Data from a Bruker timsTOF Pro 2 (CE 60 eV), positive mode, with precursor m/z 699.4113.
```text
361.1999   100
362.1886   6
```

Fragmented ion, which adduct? [2M+Na]+. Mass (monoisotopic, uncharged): 338.2107. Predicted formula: C20H26N4O. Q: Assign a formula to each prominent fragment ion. 361.1999 C20H26N4NaO+.
